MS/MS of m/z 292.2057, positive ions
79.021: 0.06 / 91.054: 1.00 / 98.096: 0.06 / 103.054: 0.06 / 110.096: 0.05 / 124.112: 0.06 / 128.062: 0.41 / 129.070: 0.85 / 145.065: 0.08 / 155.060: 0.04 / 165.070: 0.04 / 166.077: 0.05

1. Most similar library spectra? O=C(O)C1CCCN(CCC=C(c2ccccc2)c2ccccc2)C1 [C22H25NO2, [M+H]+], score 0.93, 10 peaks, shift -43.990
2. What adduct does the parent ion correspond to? [M+H-H2O]+
3. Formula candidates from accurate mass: C21H27NO (-0.9 ppm), C16H27F4N (+3.3 ppm), C14H24FN7 (+4.1 ppm), C18H28FNO2 (-4.6 ppm); 7 CHNOPSFCl formulas within 5 ppm
4. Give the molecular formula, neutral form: C21H27NO
5. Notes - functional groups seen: alcohol, tertiary amine, benzene ring, piperidine
6. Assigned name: Diphenidol
7. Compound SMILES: OC(CCCN1CCCCC1)(c1ccccc1)c1ccccc1
8. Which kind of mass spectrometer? Orbitrap ID-X
9. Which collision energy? NCE 60
